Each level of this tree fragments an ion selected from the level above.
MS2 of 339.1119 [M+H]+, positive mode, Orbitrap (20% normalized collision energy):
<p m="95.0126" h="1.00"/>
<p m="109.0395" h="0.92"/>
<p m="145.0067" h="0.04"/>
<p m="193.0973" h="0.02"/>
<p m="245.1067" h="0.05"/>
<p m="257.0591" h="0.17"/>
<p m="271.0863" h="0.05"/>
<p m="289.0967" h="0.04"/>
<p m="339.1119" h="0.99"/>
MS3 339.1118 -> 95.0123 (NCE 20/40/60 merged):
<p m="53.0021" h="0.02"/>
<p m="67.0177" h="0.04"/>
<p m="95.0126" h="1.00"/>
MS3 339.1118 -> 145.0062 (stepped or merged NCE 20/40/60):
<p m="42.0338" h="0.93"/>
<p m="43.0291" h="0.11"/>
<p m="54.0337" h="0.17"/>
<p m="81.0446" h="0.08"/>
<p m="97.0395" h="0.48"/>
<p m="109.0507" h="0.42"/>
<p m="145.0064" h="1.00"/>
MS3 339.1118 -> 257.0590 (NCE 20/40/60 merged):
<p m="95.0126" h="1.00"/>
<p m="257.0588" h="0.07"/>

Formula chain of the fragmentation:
C14H19N4O4S+ -(C9H16N4O2S)-> C5H3O2+
C14H19N4O4S+ -(C10H14N2O2)-> C4H5N2O2S+
C14H19N4O4S+ -(C4H6N2)-> C10H13N2O4S+
1. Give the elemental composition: C14H18N4O4S
2. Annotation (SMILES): N1(S(=O)(=O)c2cnn(C)c2)CCCN(C(=O)c2ccco2)CC1
